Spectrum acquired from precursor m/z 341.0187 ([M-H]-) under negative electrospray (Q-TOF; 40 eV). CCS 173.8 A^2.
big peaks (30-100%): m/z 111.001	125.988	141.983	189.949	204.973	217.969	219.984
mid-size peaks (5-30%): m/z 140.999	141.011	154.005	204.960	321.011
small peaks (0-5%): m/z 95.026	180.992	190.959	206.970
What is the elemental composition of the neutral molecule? C11H13ClF2N2O4S
Please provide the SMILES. c1(OC)ccc(S(=O)(=O)NCC(=O)NCC(F)F)cc1Cl
Which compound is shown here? 2-(3-chloro-4-methoxybenzenesulfonamido)-N-(2,2-difluoroethyl)acetamide
